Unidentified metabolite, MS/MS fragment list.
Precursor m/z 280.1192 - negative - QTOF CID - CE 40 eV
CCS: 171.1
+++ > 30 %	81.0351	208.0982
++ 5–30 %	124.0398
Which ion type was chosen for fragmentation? [M-H]-
Exact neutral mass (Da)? 281.1263
Calculated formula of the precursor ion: C14H18NO5-
What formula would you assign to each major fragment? 208.0982 C11H14NO3-, 124.0398 C6H6NO2-, 81.0351 C5H5O-
The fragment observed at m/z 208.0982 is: C11H14NO3-
Anyone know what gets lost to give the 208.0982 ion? C3H4O2
MolecularFormula: C14H19NO5
Degrees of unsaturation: 6
Which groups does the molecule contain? carboxylic acid; amide; furan
Canonical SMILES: Cc1cc(C(=O)N(CCC(=O)O)CC2CCCO2)co1
Putative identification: 3-[1-(5-methylfuran-3-yl)-N-[(oxolan-2-yl)methyl]formamido]propanoic acid
